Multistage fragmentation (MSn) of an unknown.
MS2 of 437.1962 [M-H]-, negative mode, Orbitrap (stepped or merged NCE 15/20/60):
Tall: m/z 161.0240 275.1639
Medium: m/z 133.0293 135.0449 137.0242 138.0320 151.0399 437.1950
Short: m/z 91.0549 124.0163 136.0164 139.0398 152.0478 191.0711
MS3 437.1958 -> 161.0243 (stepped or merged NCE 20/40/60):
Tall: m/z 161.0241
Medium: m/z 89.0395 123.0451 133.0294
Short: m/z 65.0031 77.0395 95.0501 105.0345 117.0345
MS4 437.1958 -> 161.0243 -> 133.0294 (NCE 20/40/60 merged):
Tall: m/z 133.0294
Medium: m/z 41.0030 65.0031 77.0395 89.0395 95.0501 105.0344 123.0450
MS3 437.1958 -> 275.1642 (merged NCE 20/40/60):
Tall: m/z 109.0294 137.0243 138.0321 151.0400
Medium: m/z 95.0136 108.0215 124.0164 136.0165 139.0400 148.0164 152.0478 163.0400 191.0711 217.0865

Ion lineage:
C26H29O6- -(C17H24O3)-> C9H5O3- -(CO)-> C8H5O2-
C26H29O6- -(C9H6O3)-> C17H23O3-
Chemical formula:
C26H30O6
Structural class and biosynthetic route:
Shikimates and Phenylpropanoids / Flavonoids
Predicted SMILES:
C=C(C)C(CC=C(C)C)Cc1c(O)cc(OC)c2c1OC(c1ccc(O)cc1O)CC2=O
Best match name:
Kurarinone
